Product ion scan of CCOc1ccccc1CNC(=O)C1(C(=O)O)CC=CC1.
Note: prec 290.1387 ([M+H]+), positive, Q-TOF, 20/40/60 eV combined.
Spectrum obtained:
67.0555 24 C5H7+
77.0398 32 C6H5+
79.0549 128 C6H7+
91.0547 800 C7H7+
99.0253 22 C8H3+
105.0346 37 C7H5O+
107.0491 168 C7H7O+
107.0859 121 C8H11+
110.0705 47
117.0707 26 C9H9+
135.0812 999 C9H11O+
168.0656 58 C8H10NO3+
Collision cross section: 163.8
